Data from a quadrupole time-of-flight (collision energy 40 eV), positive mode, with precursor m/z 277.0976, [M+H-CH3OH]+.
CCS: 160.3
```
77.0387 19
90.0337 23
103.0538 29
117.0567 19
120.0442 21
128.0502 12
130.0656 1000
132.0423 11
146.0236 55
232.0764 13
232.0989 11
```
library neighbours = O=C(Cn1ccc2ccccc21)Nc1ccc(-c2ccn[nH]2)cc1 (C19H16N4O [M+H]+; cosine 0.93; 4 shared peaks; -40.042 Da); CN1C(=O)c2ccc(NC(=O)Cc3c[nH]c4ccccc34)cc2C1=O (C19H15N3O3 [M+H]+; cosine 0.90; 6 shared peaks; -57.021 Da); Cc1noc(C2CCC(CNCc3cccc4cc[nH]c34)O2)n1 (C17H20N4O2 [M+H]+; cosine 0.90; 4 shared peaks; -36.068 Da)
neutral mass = 308.1161
formula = C18H16N2O3
fragments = 146.0236 C8H4NO2+; 130.0656 C9H8N+
rdbe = 12
class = Benzene and substituted derivatives
name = methyl 2-[2-(1H-indol-3-yl)acetamido]benzoate
smiles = COC(=O)c1ccccc1NC(=O)Cc1c[nH]c2ccccc12
